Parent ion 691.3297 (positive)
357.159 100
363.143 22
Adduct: [2M+Na]+
Formula: C18H23FN2O3
Instrument: Bruker timsTOF Pro 2
Collision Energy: 20/40/60 eV combined
Ccs: 252.3
